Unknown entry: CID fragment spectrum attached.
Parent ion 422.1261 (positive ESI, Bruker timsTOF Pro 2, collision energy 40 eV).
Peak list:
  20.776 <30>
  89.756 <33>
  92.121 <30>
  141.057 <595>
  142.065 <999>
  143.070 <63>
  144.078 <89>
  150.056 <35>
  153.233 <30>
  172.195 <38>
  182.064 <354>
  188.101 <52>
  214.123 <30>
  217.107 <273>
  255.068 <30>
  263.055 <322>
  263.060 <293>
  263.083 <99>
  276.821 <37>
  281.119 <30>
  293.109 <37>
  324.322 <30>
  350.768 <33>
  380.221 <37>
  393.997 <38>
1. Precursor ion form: [M+Na]+
2. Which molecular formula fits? C19H21N5O3S
3. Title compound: N-[1-(1-methyl-1H-pyrazol-5-yl)-2-oxopiperidin-3-yl]-1-(quinolin-8-yl)methanesulfonamide
4. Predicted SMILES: S(=O)(=O)(Cc1cccc2cccnc12)NC1CCCN(c2ccnn2C)C1=O
